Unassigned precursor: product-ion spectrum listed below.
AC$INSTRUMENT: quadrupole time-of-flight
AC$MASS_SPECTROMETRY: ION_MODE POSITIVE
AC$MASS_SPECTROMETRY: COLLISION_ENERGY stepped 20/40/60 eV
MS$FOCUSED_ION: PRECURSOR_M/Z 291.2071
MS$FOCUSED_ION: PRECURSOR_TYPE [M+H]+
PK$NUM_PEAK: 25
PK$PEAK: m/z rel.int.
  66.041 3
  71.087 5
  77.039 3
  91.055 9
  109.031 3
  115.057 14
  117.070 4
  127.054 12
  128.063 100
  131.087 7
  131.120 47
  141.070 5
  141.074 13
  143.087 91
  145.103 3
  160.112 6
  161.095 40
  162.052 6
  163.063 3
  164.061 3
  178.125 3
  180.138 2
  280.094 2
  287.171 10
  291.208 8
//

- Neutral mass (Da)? 290.1994
- PRECURSOR_FORMULA: C17H27N2O2+
- Note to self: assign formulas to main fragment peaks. 161.095 C11H13O+, 160.112 C11H14N+, 143.087 C11H11+, 141.070 C11H9+, 131.087 C10H11+, 128.063 C10H8+, 127.054 C10H7+, 91.055 C7H7+
- Interpret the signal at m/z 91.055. C7H7+
- Anyone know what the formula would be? C17H26N2O2
- Predicted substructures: urea; benzene ring
- What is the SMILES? CC(C)C(C)NC(=O)NCC1CCOC1c1ccccc1
